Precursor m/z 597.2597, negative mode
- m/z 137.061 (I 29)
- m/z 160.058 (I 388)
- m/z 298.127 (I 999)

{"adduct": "[2M-H]-", "neutral_mass": "299.1333", "formula": "C15H19F2NO3", "smiles": "O=C(O)C1C2CCC(C2)C1NC(=O)C1C2CCC(F)(F)C21", "instrument": "Bruker timsTOF Pro 2", "collision_energy": "60 eV", "ccs": "234.6"}
